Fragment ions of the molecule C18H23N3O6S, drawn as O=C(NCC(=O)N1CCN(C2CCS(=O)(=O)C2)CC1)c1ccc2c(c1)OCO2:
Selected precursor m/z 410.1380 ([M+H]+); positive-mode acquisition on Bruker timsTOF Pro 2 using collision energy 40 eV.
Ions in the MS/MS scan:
87.092 72 C4H11N2+
121.028 59 C7H5O2+
149.024 999 C8H5O3+
178.050 26 C9H8NO3+
205.101 396
206.045 41 C10H8NO4+
207.097 29
